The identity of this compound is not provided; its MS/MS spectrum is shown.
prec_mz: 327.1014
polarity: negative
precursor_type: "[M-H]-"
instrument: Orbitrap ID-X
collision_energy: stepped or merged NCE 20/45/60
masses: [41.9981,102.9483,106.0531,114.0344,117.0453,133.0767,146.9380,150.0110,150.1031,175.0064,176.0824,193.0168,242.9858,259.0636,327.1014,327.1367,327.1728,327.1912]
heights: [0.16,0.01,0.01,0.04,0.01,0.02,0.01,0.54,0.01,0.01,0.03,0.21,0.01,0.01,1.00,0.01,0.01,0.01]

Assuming [M-H]-, what neutral mass results? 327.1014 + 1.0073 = 328.1087 Da.
Of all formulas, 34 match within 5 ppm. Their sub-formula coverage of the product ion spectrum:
C16H17N4O2P -0.7 ppm, 98%
C15H13FN6O2 +0.8 ppm, 97%
C17H17ClN4O -1.3 ppm, 98%
C12H14F2N6O3 -2.6 ppm, 97%
The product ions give C17H17ClN4O and C16H17N4O2P the same support; formula: C17H17ClN4O (-1.3 ppm, RDBE 11).
Interpretation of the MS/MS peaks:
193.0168 C9H6ClN2O-, loss of C8H10N2
176.0824 C9H10N3O-, loss of C8H6ClN
150.0110 C8H5ClN-, loss of C9H11N3O
114.0344 C8H4N-, loss of C9H12ClN3O
41.9981 CNO-, loss of C16H16ClN3; cyanate
In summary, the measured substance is O=C(c1cc2cc(Cl)ccc2[nH]1)N1CCCCC1c1ncc[nH]1, of composition C17H17ClN4O.
